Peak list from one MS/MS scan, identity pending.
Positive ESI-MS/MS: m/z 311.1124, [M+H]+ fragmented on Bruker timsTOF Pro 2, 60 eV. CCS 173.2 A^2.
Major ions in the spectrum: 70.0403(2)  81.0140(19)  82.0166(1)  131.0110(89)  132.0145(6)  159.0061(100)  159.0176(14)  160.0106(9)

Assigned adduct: [M+H]+. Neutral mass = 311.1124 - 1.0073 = 310.1051 Da.
Got 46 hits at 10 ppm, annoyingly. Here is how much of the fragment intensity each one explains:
C11H14F4N4O2 -0.5 ppm, 100%
C9H19FN6OS2 +1.8 ppm, 100%
C12H18F3N2O2P -2.2 ppm, 100%
C14H13F3N4O +3.2 ppm, 100%
Tie-break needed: C14H13F3N4O = C11H14F4N4O2 on fragment coverage. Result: C14H13F3N4O (+3.2 ppm, RDBE 9).
Subformula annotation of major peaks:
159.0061 C7H2F3O+, loss of C7H12N4
131.0110 C6H2F3+, loss of C8H12N4O
Explained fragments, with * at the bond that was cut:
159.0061 *C(=O)c1ccc(F)c(F)c1F
131.0110 *c1ccc(F)c(F)c1F
All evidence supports C14H13F3N4O with the connectivity O=C(c1ccc(F)c(F)c1F)N1CCC(n2ccnn2)CC1.
